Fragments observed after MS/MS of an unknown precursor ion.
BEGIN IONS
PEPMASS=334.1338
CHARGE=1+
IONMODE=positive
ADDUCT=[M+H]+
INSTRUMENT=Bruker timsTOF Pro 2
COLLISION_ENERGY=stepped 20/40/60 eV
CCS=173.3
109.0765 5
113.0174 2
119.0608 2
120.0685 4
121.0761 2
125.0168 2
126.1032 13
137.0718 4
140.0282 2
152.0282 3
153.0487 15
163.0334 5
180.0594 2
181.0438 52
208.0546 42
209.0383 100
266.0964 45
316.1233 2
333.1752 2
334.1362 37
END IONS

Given [M+H]+, one obtains M = 334.1338 - 1.0073 = 333.1265 Da.
10 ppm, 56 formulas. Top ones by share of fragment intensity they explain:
C12H20FN5O3S -1.7 ppm, 99%
C15H19N5O2S +1.7 ppm, 99%
C10H20ClN9S +4.3 ppm, 99%
C12H17F2N5O4 +5.0 ppm, 99%
Fragment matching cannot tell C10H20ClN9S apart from C15H19N5O2S; the correct formula is C15H19N5O2S (+1.7 ppm, RDBE 9).
Going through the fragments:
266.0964 C12H16N3O2S+, loss of C3H4N2
209.0383 C9H9N2O2S+, loss of C6H11N3
208.0546 C9H10N3OS+, loss of C6H10N2O
181.0438 C8H9N2OS+, loss of C7H11N3O
163.0334 C8H7N2S+, loss of C7H13N3O2
153.0487 C7H9N2S+, loss of C8H11N3O2
126.1032 C6H12N3+, loss of C9H8N2O2S
Matched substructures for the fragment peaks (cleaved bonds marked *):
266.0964 *CC(C)NC(=O)Cc1csc(N2CCCC2=O)n1
209.0383 *C(=O)Cc1csc(N2CCCC2=O)n1
181.0438 *Cc1csc(N2CCCC2=O)n1
126.1032 *NC(C)Cn1cccn1
In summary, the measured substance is CC(Cn1cccn1)NC(=O)Cc1csc(N2CCCC2=O)n1, of composition C15H19N5O2S.
